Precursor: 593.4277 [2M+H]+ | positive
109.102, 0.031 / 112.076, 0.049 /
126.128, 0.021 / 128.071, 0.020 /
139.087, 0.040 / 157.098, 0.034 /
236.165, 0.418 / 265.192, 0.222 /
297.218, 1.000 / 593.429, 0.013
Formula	C16H28N2O3
Groups	amide; lactam; methoxy
Smiles	COCCC1(CNC(=O)C2(C)CCC(=O)NC2)CCCC1
Instrument	Bruker timsTOF Pro 2
Collision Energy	stepped 20/40/60 eV
Ccs	244.8
